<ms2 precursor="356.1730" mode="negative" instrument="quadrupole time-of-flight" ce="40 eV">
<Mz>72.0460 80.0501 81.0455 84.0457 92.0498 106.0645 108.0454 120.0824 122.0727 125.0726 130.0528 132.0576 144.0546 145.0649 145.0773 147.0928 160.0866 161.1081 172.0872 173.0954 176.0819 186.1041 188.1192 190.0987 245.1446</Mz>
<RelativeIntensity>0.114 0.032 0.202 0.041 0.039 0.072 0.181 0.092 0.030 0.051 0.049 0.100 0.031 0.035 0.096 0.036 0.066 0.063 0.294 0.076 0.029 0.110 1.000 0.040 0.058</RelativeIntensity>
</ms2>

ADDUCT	[M-H]-
FORMULA	C18H23N5O3
PRECURSOR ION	C18H22N5O3-
FRAGMENTS	188.1192 C11H14N3-; 172.0872 C10H10N3-; 108.0454 C6H6NO-; 81.0455 C4H5N2-; 72.0460 C3H6NO-
RDBE	10
SMILES	C1CC(=O)N(C)C(c2cnn(C)c2)C1CNC(=O)c1conc1C1CC1
